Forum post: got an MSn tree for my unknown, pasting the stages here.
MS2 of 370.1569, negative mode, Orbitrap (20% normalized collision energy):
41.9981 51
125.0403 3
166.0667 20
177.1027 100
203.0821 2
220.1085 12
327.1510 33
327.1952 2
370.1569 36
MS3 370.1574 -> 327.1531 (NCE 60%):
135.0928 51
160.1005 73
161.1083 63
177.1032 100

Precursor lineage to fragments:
C20H21FN3O3- -(CHNO)-> C19H20FN2O2-
How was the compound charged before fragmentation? [M-H]-. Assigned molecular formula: C20H22FN3O3. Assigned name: N-(4-{[(6-fluoro-3,4-dihydro-2H-1-benzopyran-3-yl)carbamoyl]amino}-2,6-dimethylphenyl)acetamide. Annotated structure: CC(=O)Nc1c(C)cc(NC(=O)NC2COc3ccc(F)cc3C2)cc1C.
